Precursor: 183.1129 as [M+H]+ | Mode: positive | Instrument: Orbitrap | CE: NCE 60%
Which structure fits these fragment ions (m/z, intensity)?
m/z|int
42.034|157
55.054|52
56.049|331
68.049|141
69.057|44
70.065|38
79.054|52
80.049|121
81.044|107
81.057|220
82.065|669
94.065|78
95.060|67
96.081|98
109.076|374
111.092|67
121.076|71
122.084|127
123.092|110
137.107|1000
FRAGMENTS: 137.107 C8H13N2+, 123.092 C7H11N2+, 122.084 C7H10N2+, 109.076 C6H9N2+, 80.049 C5H6N+
FORMULA: C9H14N2O2
GROUPS: carboxylic acid, pyrazole
SMILES: Cc1nn(C)c(C)c1C(C)C(=O)O
NAME: 2-(trimethyl-1H-pyrazol-4-yl)propanoic acid
